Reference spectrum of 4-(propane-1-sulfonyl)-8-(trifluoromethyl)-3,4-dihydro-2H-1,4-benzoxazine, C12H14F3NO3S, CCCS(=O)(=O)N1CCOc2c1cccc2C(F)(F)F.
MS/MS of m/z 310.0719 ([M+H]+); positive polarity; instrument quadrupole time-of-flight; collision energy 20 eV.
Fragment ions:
310.0728	999	C12H15F3NO3S+
203.0560	552
290.0661	377	C12H14F2NO3S+
250.0151	311	C9H7F3NO2S+
184.0575	23
